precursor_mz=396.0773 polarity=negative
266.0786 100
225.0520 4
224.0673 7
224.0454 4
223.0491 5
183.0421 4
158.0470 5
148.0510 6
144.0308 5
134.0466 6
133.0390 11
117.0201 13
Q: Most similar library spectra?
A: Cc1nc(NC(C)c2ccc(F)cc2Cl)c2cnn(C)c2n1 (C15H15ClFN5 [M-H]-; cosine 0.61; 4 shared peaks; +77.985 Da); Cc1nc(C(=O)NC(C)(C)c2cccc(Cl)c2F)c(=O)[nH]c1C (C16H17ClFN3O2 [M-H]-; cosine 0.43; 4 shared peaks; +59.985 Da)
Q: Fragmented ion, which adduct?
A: [M-H]-
Q: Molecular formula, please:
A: C18H13ClFN7O
Q: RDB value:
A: 15
Q: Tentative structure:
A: Cc1nn(-c2ncnc3nc[nH]c23)c2c1C(c1ccc(F)cc1Cl)CC(=O)N2
Q: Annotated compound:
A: TM-N1324
Q: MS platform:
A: Orbitrap ID-X
Q: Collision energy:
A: NCE 60%
